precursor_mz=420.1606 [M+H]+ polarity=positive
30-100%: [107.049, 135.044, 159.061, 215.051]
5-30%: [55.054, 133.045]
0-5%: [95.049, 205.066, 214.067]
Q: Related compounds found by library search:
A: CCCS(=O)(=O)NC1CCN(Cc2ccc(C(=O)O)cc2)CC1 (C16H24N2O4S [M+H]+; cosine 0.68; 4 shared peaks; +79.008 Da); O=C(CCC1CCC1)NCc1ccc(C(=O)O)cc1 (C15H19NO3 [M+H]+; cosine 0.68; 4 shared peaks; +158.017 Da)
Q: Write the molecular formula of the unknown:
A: C25H22FNO4
Q: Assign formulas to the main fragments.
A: 215.051 C13H8FO2+; 159.061 C11H8F+; 135.044 C8H7O2+; 107.049 C7H7O+; 55.054 C4H7+
Q: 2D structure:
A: c1cc(Oc2ccccc2F)ccc1C(=O)N(Cc1ccc(C(=O)O)cc1)CC1CC1
Q: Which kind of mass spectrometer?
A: Orbitrap ID-X
Q: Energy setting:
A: NCE 60
